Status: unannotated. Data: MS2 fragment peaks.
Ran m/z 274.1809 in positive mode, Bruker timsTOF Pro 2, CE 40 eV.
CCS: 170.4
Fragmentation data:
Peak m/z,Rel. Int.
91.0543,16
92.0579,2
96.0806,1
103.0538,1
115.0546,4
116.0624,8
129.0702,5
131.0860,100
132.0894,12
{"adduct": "[M+H]+", "formula": "C17H23NO2", "name": "1-[(2,3-dihydro-1H-inden-5-yl)methyl]-4-methylpiperidine-4-carboxylic acid", "smiles": "CC1(C(=O)O)CCN(Cc2ccc3c(c2)CCC3)CC1"}
